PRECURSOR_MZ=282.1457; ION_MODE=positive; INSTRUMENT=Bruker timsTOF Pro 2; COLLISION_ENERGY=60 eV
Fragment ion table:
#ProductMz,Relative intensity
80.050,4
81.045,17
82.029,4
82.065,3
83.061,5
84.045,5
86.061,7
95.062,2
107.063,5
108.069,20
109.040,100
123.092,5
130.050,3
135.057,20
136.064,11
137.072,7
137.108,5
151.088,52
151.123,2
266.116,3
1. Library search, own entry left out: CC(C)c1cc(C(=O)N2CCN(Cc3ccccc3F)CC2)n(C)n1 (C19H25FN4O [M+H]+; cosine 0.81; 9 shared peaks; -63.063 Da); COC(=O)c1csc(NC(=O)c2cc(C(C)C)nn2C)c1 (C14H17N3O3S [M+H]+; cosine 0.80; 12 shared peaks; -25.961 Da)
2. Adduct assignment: [M+H]+
3. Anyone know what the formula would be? C13H19N3O4
4. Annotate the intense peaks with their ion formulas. 151.088 C8H11N2O+; 135.057 C7H7N2O+; 109.040 C5H5N2O+
5. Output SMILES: CC(C)c1cc(C(=O)N2CCOC(C(=O)O)C2)n(C)n1
